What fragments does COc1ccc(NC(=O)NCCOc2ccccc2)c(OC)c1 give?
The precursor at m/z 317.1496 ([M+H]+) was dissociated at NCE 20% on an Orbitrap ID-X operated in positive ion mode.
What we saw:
# Strong [over 30%]
154.086 [C8H12NO2+], 138.091 [C8H12NO+]
# Medium [5 to 30%]
44.049 [C2H6N+]
# Weak [up to 5%]
317.151 [C17H21N2O4+], 223.108 [C11H15N2O3+]
